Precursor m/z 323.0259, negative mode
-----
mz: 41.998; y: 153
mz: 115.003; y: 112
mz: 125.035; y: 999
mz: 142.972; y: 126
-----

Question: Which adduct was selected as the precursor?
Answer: [M-H]-
Question: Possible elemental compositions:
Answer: C14H13ClN2O3S (-1.1 ppm), C7H12F4N4O2S2 (-1.9 ppm), C11H11ClF2N2O5 (+2.2 ppm), C16H14Cl2O3 (+3.6 ppm), C15H14ClO4P (+4.2 ppm); 56 CHNOPSFCl formulas within 5 ppm
Question: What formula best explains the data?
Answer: C14H13ClN2O3S
Question: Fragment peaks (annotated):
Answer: 41.998 CNO-
Question: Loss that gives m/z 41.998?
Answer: C13H12ClNO2S
Question: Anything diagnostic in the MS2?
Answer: 41.998 = cyanate
Question: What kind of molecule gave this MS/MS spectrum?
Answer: Organoheterocyclic compounds > Benzothiophenes > 1-benzothiophenes
Question: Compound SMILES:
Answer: COc1ccc2c(Cl)c(C(=O)NNC(=O)C3CC3)sc2c1
Question: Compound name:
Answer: 3-chloro-N'-(cyclopropylcarbonyl)-6-methoxy-1-benzothiophene-2-carbohydrazide
Question: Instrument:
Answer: Orbitrap ID-X
Question: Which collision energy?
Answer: NCE 30
